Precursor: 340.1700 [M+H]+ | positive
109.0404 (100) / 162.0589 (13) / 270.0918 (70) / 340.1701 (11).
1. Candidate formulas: C9H25N9OS2 (+1.1 ppm), C13H23F6NO2 (-1.7 ppm), C16H25N3O3S (+3.1 ppm), C16H22FN3O4 (+9.7 ppm); 40 CHNOPSFCl formulas within 10 ppm
2. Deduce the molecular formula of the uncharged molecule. C16H25N3O3S
3. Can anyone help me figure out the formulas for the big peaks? 270.0918 C11H16N3O3S+; 162.0589 C6H12NO2S+; 109.0404 C5H5N2O+
4. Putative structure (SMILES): CCC(CC)n1nc(C)cc1C(=O)N1CC2CS(=O)(=O)CC2C1
5. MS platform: Bruker timsTOF Pro 2
6. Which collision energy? 20/40/60 eV combined
7. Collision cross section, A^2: 178.1
